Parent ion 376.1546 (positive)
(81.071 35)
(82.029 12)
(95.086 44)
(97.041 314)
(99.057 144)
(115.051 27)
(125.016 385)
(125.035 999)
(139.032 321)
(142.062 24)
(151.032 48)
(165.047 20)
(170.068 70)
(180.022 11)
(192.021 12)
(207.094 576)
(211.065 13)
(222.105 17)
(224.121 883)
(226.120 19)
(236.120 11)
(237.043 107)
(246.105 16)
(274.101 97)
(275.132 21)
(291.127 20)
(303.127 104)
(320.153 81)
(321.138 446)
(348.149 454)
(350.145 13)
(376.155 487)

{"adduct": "[M+H]+", "neutral_mass": "375.1462", "candidate_formulas": "C18H22ClN5O2 (+3.0 ppm), C11H24F3N7S2 (-3.6 ppm), C13H28ClFN3O4P (-4.5 ppm), C21H18FN5O (-5.9 ppm), C15H28ClF2NO3S (+7.1 ppm); 88 CHNOPSFCl formulas within 10 ppm", "formula": "C18H22ClN5O2", "precursor_ion": "C18H23ClN5O2+", "fragments": "224.121 C13H19ClN+, 207.094 C13H16Cl+, 151.032 C9H8Cl+, 139.032 C8H8Cl+, 125.016 C7H6Cl+", "rdbe": "10", "groups": "amide, benzene ring, aryl chloride", "smiles": "NC(=O)Cn1cc(C(=O)NCC2(c3cccc(Cl)c3)CCCCC2)nn1", "instrument": "Bruker timsTOF Pro 2", "collision_energy": "20 eV", "ccs": "190.7"}
